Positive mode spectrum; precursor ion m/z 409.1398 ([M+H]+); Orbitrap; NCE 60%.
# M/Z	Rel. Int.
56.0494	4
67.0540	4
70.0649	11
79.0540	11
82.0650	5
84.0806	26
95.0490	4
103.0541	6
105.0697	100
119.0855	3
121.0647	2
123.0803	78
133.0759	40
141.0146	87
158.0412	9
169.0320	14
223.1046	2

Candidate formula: C20H22F2N2O3S
What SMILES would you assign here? Cc1ccc(C)c(S(=O)(=O)N2CCCC2CNC(=O)c2c(F)cccc2F)c1
